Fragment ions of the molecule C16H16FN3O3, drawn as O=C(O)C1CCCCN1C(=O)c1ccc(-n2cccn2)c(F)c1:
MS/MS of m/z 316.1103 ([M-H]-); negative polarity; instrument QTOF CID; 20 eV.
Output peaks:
Low (below 5%):
141.0456 [C9H5N2-] / 243.0915 [C14H12FN2O-]
Mid (5-30%):
110.0606 [C6H8NO-] / 244.1242 [C14H15FN3-] / 270.1045 [C15H13FN3O-] / 272.1201 [C15H15FN3O-]
High (above 30% of base peak):
161.0517 [C9H6FN2-] / 252.1139 [C15H14N3O-] / 316.1104 [C16H15FN3O3-]
